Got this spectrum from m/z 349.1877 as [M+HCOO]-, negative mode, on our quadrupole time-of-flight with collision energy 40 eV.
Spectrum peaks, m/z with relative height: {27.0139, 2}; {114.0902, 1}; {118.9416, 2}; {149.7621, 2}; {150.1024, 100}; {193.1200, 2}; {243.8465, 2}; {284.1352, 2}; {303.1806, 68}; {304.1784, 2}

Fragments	303.1806 C16H23N4O2-, 150.1024 C8H12N3-
Formula	C16H24N4O2
Groups	amide, pyrimidine
Smiles	CC1CC1C(=O)NCCC(=O)Nc1cnc(C(C)(C)C)nc1
